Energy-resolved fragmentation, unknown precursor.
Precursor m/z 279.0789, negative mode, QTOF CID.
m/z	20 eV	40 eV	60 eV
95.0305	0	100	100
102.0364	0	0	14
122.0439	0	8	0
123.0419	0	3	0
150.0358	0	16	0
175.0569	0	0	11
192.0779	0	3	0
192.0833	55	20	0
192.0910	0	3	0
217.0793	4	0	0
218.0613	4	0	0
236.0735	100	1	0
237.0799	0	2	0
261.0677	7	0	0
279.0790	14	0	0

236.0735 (C12H11FNO3-) rules the low-energy spectrum, and 95.0305 (C6H4F-) rules the high-energy one.
1. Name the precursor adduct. [M-H]-
2. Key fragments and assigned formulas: 236.0735 C12H11FNO3-; 192.0833 C11H11FNO-; 175.0569 C11H8FO-; 150.0358 C8H5FNO-; 95.0305 C6H4F-
3. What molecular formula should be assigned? C13H13FN2O4
4. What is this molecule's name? rac-(1R,2R)-2-{[carbamoyl(4-fluorophenyl)methyl]carbamoyl}cyclopropane-1-carboxylic acid
5. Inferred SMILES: NC(=O)C(NC(=O)C1CC1C(=O)O)c1ccc(F)cc1
